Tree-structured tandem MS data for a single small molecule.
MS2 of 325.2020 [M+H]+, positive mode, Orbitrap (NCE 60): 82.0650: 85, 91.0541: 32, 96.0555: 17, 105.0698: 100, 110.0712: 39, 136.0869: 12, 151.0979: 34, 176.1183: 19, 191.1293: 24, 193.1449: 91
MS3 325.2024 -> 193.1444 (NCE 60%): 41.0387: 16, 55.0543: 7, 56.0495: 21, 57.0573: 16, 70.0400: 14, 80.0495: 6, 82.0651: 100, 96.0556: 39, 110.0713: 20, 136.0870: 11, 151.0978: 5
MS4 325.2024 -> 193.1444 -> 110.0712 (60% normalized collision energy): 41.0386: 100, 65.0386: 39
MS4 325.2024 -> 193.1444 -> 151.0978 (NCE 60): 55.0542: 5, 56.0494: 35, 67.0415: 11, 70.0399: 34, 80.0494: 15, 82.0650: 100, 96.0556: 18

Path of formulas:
C19H25N4O+ -(C9H8O)-> C10H17N4+ -(C5H9N)-> C5H8N3+
C19H25N4O+ -(C9H8O)-> C10H17N4+ -(C3H6)-> C7H11N4+
{"formula": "C19H24N4O", "smiles": "O=C(CCc1ccccc1)N1CCC(c2nncn2C2CC2)CC1", "name": "1-[4-(4-cyclopropyl-4H-1,2,4-triazol-3-yl)piperidin-1-yl]-3-phenylpropan-1-one"}
